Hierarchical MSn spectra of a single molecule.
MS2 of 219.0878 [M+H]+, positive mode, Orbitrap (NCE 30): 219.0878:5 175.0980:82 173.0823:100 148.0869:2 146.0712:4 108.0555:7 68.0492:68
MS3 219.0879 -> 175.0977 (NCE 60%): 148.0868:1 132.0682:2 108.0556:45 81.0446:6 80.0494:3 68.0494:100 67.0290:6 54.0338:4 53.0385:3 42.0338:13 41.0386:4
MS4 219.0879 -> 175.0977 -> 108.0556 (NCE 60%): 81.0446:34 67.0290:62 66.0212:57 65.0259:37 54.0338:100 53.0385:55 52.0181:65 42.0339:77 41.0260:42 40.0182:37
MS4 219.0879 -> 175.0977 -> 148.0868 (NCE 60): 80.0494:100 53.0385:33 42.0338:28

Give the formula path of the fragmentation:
C10H11N4O2+ -(CO2)-> C9H11N4+ -(CHN)-> C8H10N3+
Formula: C10H10N4O2
Smiles: Cc1cnc(-c2ccn(C)n2)nc1C(=O)O
